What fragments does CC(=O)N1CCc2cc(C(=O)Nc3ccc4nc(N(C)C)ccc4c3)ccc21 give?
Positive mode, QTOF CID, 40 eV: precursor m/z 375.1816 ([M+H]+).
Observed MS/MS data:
s [30-100%]: [375.182 [C22H23N4O2+] / 188.071 [C11H10NO2+] / 146.060 [C9H8NO+]]
m [5-30%]: [331.156 [C20H19N4O+] / 305.153 / 214.098 [C12H12N3O+] / 189.103 / 187.111]
Ion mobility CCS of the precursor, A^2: 203.6
